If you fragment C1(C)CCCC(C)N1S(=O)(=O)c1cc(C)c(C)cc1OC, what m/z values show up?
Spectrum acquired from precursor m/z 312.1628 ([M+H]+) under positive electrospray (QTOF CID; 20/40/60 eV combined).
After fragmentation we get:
strong (>30%): 105.070 199.043
medium (5-30%): 77.039 79.054 91.055 98.097 103.055 107.086 112.113 151.076 216.069 312.163
CCS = 168.8
